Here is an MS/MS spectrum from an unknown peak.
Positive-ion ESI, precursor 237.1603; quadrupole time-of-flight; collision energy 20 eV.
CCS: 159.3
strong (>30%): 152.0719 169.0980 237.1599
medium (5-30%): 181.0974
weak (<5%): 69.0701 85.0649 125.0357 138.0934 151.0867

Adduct [M+H-H2O]+ -> M = 237.1603 + 17.0033 = 254.1636 Da
Candidates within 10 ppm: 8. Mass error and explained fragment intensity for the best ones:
C13H22N2O3 +2.1 ppm, 100%
C10H23FN2O4 -2.3 ppm, 89%
C8H23ClN6O +5.5 ppm, 99%
C7H23N6O2P +6.2 ppm, 75%
Top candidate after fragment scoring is C13H22N2O3 at +2.1 ppm with RDBE 4.
Fragments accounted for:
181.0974 C9H13N2O2+, loss of butene (C4H8)
169.0980 C8H13N2O2+, loss of C5H8
152.0719 C8H10NO2+, loss of C5H11N
125.0357 C5H5N2O2+, loss of C8H16
69.0701 C5H9+, loss of C8H12N2O2
Cleaved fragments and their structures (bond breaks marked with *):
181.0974 *CNC(=O)c1cc(C(C)(C)C)on1
169.0980 *NC(=O)c1cc(C(C)(C)C)on1
152.0719 *C(=O)c1cc(C(C)(C)C)on1
125.0357 *CNC(=O)c1cc(*)on1
The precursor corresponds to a C13H22N2O3 species with structure CC(C)(CO)CNC(=O)c1cc(C(C)(C)C)on1.
